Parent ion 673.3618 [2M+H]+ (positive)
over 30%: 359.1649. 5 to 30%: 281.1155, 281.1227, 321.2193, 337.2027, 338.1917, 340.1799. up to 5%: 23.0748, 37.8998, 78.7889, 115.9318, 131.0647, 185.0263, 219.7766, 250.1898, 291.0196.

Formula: C17H22F2N4O
Smiles: c1(F)ccc(F)c(C(C)N(C)C(=O)Nc2cnn(C(C)(C)C)c2)c1
Instrument: Bruker timsTOF Pro 2
Collision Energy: 40 eV
Ccs: 254.4
